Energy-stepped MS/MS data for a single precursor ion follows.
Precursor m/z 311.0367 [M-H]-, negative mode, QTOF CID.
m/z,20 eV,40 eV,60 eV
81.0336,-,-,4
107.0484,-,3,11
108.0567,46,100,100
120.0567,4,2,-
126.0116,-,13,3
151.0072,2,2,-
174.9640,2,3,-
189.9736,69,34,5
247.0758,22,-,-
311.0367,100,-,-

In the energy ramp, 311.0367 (C12H12ClN4O2S-) starts as the base peak and 108.0567 (C5H6N3-) ends as it.
Provide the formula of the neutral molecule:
C12H13ClN4O2S
Compound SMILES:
N1(S(=O)(=O)c2cccc(Cl)c2)CCCC1c1nc[nH]n1
Identity:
3-[(2R)-1-(3-chlorobenzenesulfonyl)pyrrolidin-2-yl]-1H-1,2,4-triazole
